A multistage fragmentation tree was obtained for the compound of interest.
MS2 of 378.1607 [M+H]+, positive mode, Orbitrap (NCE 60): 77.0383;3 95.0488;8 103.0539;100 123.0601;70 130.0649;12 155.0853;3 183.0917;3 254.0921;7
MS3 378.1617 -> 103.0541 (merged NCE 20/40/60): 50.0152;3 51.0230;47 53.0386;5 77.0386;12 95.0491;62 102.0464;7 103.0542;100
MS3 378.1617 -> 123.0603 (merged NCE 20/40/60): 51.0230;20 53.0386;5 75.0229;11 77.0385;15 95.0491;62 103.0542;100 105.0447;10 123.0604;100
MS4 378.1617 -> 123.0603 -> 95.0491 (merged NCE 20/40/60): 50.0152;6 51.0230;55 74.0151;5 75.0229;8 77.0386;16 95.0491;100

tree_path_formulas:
C22H21FN3O2+ -(C14H14FN3O2)-> C8H7+
C22H21FN3O2+ -(C14H13N3O2)-> C8H8F+
Neutral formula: C22H20FN3O2
Compound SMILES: Cc1[nH]c2ccccc2c1C1=C(NCCc2ccc(F)cc2)C(=O)N(C)C1=O
Chemical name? IM-12
